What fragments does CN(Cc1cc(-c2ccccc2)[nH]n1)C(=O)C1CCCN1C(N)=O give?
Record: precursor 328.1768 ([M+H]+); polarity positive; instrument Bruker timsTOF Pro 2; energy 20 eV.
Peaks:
113.0717 87 C5H9N2O+
141.0663 43 C6H9N2O2+
157.0765 413 C10H9N2+
172.1089 33 C7H14N3O2+
188.1187 999 C11H14N3+
198.1035 33 C12H12N3+
267.1611 27 C16H19N4+
285.1715 465 C16H21N4O+
311.1519 102 C17H19N4O2+
328.1774 75 C17H22N5O2+
